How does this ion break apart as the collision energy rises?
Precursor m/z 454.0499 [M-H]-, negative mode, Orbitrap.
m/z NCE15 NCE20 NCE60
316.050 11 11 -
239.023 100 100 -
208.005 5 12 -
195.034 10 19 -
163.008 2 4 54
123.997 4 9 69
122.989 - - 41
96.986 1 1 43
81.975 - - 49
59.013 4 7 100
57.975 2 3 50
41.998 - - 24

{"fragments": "195.034 C7H7N4OS-; 123.997 C4H2N3S-; 122.989 C4HN3S-; 96.986 C3HN2S-; 81.975 C3NS-; 59.013 C2H3O2-; 57.975 CNS-; 41.998 CNO-", "formula": "C16H17N5O7S2", "np_class": "Amino acids and Peptides > β-lactams > Cephalosporins", "smiles": "CON=C(C(=O)NC1C(=O)N2C(C(=O)O)=C(COC(C)=O)CSC12)c1csc(N)n1", "name": "cefotaxime"}
